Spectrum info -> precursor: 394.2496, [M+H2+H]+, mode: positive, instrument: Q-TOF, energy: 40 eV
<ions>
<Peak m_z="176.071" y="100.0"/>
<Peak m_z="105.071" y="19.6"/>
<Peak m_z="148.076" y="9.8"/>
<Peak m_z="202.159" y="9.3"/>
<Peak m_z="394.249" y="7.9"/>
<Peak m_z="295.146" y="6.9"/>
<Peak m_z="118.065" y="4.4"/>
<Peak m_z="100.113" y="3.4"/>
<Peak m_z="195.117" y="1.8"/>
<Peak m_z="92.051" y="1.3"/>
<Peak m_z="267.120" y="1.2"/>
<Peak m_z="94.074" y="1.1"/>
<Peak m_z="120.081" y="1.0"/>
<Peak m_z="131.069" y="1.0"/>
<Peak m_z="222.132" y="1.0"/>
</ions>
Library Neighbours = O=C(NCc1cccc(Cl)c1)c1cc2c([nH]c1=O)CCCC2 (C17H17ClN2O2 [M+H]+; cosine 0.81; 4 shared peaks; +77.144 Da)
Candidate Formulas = C21H30FN3O3 (-1.1 ppm), C24H29N3O2 (+1.8 ppm), C13H29N9O5 (-6.4 ppm), C20H25N9 (+8.6 ppm), C18H34FN3O3S (-9.8 ppm); 45 CHNOPSFCl formulas within 10 ppm
Formula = C24H29N3O2
Fragments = 295.146 C18H19N2O2+; 202.159 C14H20N+; 176.071 C10H10NO2+; 148.076 C9H10NO+; 105.071 C8H9+
Smiles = CC1CCN(Cc2ccccc2CNC(=O)C2CC(=O)Nc3ccccc32)CC1
